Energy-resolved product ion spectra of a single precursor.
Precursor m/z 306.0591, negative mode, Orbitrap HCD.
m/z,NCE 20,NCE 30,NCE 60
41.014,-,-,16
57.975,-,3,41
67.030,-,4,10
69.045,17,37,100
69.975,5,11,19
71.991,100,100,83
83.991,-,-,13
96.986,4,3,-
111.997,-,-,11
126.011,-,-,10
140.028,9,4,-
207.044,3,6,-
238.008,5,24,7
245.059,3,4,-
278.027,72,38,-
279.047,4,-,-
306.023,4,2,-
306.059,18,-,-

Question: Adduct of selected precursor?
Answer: [M-H]-
Question: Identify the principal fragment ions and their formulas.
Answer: 278.027 C11H9ClN5S-, 238.008 C9H7ClN4S-, 71.991 C2H2NS-, 69.975 C2NS-
Question: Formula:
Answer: C13H14ClN5S
Question: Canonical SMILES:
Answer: CCn1c(CNc2ccc(Cl)cc2)nnc1SCC#N
